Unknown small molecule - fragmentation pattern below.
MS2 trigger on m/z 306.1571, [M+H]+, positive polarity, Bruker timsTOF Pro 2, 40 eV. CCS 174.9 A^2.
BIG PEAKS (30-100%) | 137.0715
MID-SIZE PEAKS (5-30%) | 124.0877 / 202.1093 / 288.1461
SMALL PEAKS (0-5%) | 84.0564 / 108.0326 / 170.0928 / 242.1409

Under [M+H]+, neutral M equals 306.1571 - 1.0073 = 305.1498 Da.
10 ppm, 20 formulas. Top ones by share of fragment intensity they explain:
C12H24N3O4P -2.0 ppm, 100%
C14H19N5O3 +3.4 ppm, 100%
C9H17F2N9O -8.5 ppm, 100%
C19H19N3O -9.8 ppm, 98%
Fragments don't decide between C14H19N5O3 and C12H24N3O4P here. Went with C14H19N5O3 (+3.4 ppm, RDBE 8).
Top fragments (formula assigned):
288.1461 C14H18N5O2+, loss of water (H2O)
242.1409 C13H16N5+, loss of CH4O3
202.1093 C10H12N5+, loss of C4H8O3
170.0928 C7H12N3O2+, loss of C7H8N2O
137.0715 C7H9N2O+, loss of C7H11N3O2
124.0877 C6H10N3+, loss of C8H10N2O3
Suggested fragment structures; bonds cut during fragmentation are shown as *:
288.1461 *C(=O)C(C)(C)n1ccc(NC(=O)c2cc(CCC)n[nH]2)n1
170.0928 *Nc1ccn(C(C)(C)C(=O)O)n1
137.0715 *C(=O)c1cc(CCC)n[nH]1
124.0877 *Nc1ccn(C(*)(C)C)n1
Assigned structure C(C)Cc1cc(C(=O)Nc2ccn(C(C)(C)C(=O)O)n2)[nH]n1; molecular formula C14H19N5O3.
